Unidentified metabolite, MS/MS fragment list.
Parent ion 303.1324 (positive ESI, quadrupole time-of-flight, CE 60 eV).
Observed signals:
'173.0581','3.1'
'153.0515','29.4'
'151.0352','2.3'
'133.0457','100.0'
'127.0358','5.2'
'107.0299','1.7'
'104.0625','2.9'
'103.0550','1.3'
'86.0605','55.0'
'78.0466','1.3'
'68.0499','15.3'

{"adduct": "[M+H]+", "formula": "C14H17F3N2O2", "smiles": "CC(NC(=O)C1CC(O)CN1)c1cccc(C(F)(F)F)c1"}
